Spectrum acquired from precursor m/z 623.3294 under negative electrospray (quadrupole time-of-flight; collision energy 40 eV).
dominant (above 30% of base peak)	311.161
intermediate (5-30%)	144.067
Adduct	[2M-H]-
Formula	C15H24N2O5
Fragments	311.161 C15H23N2O5-; 144.067 C6H10NO3-
Smiles	CC(=O)NC(C(=O)N1CCC(O)(C(=O)O)CC1)C1CCCC1
